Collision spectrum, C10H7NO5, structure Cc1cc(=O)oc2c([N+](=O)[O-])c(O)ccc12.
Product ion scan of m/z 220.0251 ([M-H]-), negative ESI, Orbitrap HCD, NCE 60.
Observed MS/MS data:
41.998 141
106.042 365
117.034 129 C8H5O-
145.029 367 C9H5O2-
146.036 999 C9H6O2-
161.024 261 C9H5O3-
220.024 113 C10H6NO5-
